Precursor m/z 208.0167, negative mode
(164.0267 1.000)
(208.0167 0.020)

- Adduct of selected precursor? [M-H]-
- What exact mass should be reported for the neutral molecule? 209.0244
- Formula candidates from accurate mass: C8H4FN3O3 (+1.5 ppm), C10H8ClNO2 (-1.8 ppm), C5H5F2N3O4 (-4.0 ppm); 6 CHNOPSFCl formulas within 5 ppm
- Deduce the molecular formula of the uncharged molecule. C10H8ClNO2
- Structure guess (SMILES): Cc1ccc2[nH]c(C(=O)O)c(Cl)c2c1
- Instrument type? Orbitrap ID-X, MSn scans merged into one pseudo-MS2
- Which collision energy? merged NCE 15/20/40/60
